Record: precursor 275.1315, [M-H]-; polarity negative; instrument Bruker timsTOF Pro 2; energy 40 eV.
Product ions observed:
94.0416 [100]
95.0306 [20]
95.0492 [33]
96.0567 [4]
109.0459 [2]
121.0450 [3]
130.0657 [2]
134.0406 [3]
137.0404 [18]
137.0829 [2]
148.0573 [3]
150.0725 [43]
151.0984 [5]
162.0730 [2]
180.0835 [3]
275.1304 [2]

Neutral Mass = 276.1386
Precursor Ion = C14H16FN4O-
Fragments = 180.0835 C10H11FNO-, 151.0984 C7H11N4-, 150.0725 C9H9FN-, 137.0404 C8H6FO-, 96.0567 C4H6N3-, 95.0492 C6H7O-, 95.0306 C6H4F-, 94.0416 C4H4N3-
Formula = C14H17FN4O
Rdbe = 8
Groups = tertiary amine; benzene ring; morpholine; aryl fluoride
Smiles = CC(c1nnc[nH]1)N1CCOC(c2cccc(F)c2)C1
